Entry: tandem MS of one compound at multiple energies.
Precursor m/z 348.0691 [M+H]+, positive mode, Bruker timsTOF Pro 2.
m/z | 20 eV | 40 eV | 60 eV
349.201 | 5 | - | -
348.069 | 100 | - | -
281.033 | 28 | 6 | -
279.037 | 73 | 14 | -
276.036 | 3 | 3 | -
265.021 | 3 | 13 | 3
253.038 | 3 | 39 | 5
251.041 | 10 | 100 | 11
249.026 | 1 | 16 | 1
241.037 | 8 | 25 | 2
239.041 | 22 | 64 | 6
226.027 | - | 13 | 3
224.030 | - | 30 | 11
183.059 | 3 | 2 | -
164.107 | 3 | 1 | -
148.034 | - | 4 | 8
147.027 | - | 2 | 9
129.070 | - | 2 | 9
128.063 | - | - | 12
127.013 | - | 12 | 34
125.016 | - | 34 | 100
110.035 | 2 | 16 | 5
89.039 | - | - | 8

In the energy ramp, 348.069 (C15H15ClN5OS+) starts as the base peak and 125.016 (C7H6Cl+) ends as it.
Major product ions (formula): 279.037 C13H12ClN2OS+; 265.021 C12H10ClN2OS+; 251.041 C12H12ClN2S+; 249.026 C12H10ClN2S+; 239.041 C11H12ClN2S+; 224.030 C11H11ClNS+; 125.016 C7H6Cl+; 110.035 C4H4N3O+
Top-ranked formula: C15H14ClN5OS
Canonical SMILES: Cc1nc(NC(=O)Cn2cncn2)sc1Cc1ccccc1Cl
